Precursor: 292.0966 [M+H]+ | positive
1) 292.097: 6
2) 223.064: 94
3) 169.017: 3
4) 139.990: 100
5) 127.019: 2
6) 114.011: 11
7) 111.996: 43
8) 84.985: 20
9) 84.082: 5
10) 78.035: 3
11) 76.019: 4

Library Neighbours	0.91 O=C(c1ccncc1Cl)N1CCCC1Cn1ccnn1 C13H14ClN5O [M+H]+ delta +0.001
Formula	C13H14ClN5O
Fragments	223.064 C11H12ClN2O+; 139.990 C6H3ClNO+; 111.996 C5H3ClN+
Smiles	O=C(c1ccncc1Cl)N1CCCC(n2ccnn2)C1
Instrument	Bruker timsTOF Pro 2
Collision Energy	20/40/60 eV combined
Ccs	163.6
